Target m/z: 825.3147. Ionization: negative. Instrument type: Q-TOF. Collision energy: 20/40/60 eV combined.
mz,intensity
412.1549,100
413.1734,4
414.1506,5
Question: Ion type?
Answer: [2M-H]-
Question: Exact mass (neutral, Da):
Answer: 413.1619
Question: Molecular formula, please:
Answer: C21H24ClN5O2
Question: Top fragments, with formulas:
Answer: 412.1549 C21H23ClN5O2-
